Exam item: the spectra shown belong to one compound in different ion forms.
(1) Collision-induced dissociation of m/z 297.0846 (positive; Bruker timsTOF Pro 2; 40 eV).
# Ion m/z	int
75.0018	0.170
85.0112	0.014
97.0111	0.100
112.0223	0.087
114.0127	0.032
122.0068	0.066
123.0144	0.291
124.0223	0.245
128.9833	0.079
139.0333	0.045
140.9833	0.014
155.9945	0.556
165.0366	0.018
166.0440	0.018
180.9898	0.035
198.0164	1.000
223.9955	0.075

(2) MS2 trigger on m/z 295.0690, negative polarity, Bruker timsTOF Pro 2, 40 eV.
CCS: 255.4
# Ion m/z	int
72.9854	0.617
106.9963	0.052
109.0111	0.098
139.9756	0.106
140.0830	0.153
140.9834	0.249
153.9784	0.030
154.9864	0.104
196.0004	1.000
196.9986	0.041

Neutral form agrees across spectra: 296.0773 from 297.0846 as [M+H]+; 296.0763 from 295.0690 as [M-H]-.
formula: C12H16N4OS2
fragments: from the [M-H]- precursor, 196.0004 C7H6N3S2-
smiles: CCC(C)NC(=O)Nc1nc(-c2sccc2C)ns1
name: 3-(butan-2-yl)-1-[3-(3-methylthiophen-2-yl)-1,2,4-thiadiazol-5-yl]urea
